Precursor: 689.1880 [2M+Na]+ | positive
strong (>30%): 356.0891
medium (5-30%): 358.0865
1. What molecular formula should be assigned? C15H16ClN5O2
2. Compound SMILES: Cn1cnc2c(c1=O)CCN(C(=O)NCc1ccc(Cl)cn1)C2
3. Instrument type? Bruker timsTOF Pro 2
4. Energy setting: 40 eV
5. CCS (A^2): 239.6
